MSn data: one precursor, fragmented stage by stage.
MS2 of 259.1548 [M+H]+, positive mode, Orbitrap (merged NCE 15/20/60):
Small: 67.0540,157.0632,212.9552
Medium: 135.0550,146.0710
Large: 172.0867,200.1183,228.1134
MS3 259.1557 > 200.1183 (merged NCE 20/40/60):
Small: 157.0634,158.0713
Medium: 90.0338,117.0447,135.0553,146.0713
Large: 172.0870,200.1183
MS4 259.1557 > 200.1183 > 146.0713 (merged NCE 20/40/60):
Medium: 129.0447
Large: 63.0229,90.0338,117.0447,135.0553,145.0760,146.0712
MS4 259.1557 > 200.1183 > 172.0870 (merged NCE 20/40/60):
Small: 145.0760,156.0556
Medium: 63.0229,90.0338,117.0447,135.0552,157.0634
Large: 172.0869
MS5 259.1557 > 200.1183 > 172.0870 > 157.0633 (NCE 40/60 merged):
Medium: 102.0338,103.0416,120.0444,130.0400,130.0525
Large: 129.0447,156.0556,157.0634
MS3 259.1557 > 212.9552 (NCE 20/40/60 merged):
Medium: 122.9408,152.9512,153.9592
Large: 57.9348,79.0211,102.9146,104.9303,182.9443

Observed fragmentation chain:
C14H19N4O+ -(C2H5NO)-> C12H14N3+ -(C4H6)-> C8H8N3+
C14H19N4O+ -(C2H5NO)-> C12H14N3+ -(C2H4)-> C10H10N3+ -(CH3)-> C9H7N3+
Question: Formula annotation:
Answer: C14H18N4O
Question: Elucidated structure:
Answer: CNC(=O)C1CCCCN1c1ccc(C#N)c(C)n1
